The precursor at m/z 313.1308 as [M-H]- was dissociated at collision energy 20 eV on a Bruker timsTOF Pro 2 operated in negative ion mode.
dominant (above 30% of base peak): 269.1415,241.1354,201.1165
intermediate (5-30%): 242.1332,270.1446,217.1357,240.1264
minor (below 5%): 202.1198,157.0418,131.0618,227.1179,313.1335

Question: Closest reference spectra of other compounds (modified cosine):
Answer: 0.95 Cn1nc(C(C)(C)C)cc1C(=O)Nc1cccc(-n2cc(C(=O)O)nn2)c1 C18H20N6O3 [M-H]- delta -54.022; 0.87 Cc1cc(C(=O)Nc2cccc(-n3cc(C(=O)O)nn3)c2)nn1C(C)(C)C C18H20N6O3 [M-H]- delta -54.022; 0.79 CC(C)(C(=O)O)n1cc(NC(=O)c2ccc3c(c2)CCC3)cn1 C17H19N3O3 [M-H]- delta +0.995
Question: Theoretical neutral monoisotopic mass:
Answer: 314.1379
Question: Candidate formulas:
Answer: C16H18N4O3 (+0.6 ppm), C16H26O2S2 (+2.1 ppm), C15H22O7 (+4.8 ppm); 41 CHNOPSFCl formulas within 10 ppm
Question: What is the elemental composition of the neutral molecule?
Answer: C16H18N4O3
Question: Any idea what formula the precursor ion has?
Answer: C16H17N4O3-
Question: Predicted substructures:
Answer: carboxylic acid, amide, benzene ring
Question: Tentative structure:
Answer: CC(CC(=O)Nc1ccc(-n2cc(C(=O)O)nn2)cc1)C1CC1
